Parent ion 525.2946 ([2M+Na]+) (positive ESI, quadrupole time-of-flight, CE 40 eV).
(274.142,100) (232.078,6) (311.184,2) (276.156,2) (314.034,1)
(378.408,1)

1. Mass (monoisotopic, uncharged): 251.1521
2. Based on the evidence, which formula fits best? C14H21NO3
3. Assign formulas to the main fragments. 274.142 C14H21NNaO3+
4. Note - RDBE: 5
